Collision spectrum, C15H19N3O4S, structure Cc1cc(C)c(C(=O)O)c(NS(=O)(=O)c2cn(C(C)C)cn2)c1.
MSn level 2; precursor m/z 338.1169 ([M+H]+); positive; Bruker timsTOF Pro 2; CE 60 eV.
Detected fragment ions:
147.0685 -> 100
199.0744 -> 92
120.0573 -> 90
159.0925 -> 89
91.0548 -> 65
160.0762 -> 54
118.0656 -> 50
198.0664 -> 41
214.0983 -> 41
132.0813 -> 33
187.0872 -> 23
119.0497 -> 21
